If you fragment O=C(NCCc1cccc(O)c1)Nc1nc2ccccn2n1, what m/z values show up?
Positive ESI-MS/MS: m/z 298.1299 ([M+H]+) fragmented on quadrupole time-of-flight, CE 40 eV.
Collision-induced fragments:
77.0388,0.02[C6H5+] 91.0549,0.02[C7H7+] 93.0450,0.05 93.0701,0.02[C7H9+] 94.0529,0.03 103.0549,0.04[C8H7+] 108.0560,0.02 121.0654,0.16[C8H9O+] 135.0672,1.00[C6H7N4+] 161.0464,0.42[C7H5N4O+]
CCS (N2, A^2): 168.5
